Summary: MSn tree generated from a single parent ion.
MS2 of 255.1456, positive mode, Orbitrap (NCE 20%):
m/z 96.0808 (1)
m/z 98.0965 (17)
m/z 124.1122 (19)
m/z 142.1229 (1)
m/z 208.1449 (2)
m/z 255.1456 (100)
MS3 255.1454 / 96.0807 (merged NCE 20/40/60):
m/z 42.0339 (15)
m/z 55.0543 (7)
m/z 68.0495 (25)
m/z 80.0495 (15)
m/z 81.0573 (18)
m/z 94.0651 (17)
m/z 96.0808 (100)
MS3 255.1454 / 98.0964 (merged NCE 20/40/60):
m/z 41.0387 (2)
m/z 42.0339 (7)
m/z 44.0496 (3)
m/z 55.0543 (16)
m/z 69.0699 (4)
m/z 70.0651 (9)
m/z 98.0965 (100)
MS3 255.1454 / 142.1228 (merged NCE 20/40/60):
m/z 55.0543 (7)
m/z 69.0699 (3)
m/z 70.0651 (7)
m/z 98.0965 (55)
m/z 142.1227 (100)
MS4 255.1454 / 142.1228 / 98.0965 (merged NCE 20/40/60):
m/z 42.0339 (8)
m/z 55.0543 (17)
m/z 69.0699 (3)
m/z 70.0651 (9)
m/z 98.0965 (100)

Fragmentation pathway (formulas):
C11H19N4O3+, minus C5H9N3O3 gives C6H10N+
C11H19N4O3+, minus C5H7N3O3 gives C6H12N+
C11H19N4O3+, minus C3H3N3O2 gives C8H16NO+, minus C2H4O gives C6H12N+
1. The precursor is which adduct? [M+H]+
2. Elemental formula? C11H18N4O3
3. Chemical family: Organic nitro compounds
4. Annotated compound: Pimonidazole
5. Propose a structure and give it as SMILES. O=[N+]([O-])c1nccn1CC(O)CN1CCCCC1
